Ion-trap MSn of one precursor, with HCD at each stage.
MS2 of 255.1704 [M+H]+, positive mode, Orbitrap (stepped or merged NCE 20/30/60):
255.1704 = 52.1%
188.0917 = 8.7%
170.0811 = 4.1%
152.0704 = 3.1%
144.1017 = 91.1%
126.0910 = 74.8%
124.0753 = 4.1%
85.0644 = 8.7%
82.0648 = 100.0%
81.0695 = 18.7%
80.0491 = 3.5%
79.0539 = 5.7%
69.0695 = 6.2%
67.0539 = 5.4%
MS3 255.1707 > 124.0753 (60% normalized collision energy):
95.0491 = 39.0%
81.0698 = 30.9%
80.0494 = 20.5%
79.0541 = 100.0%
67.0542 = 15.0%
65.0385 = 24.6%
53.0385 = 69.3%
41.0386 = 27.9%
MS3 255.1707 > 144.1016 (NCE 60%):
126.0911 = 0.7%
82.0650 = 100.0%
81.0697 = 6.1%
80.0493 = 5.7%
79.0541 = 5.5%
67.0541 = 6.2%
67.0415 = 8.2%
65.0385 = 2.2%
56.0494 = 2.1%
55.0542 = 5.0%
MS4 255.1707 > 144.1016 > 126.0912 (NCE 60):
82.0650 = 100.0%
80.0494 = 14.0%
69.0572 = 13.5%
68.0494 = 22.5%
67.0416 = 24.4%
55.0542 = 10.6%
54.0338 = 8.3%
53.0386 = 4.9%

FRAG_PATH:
C13H23N2O3+ -(C6H13NO2)-> C7H10NO+
C13H23N2O3+ -(C6H9NO)-> C7H14NO2+ -(H2O)-> C7H12NO+
1. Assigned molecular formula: C13H22N2O3
2. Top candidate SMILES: O=C(O)CCC1CCN(C(=O)NC2CCCC2)C1
